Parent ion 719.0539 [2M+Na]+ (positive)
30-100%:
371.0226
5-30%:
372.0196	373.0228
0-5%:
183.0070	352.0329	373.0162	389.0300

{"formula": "C16H13ClN2O3S", "precursor_ion": "C32H26Cl2N4NaO6S2+", "instrument": "Bruker timsTOF Pro 2", "collision_energy": "20/40/60 eV combined", "ccs": "259.7"}
